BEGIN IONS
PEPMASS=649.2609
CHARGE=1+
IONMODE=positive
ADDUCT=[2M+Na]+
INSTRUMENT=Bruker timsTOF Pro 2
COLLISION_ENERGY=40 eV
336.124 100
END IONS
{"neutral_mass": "313.1348", "formula": "C15H23NO4S", "precursor_ion": "C30H46N2NaO8S2+"}
